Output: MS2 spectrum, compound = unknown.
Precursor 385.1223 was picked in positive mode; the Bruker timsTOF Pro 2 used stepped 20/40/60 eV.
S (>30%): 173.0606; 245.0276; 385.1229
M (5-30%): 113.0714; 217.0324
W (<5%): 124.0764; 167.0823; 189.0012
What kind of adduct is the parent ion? [M+H]+
Propose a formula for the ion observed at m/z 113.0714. C5H9N2O+
Single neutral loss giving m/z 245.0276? C7H12N2O
Q: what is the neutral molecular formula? C20H20N2O4S
Functional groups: amide, lactam, benzene ring, pyrrolidine, thiophene
Putative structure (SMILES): O=C1CC2(CCN(C(=O)c3ccc(-c4ccc5c(c4)OCCO5)s3)C2)CN1
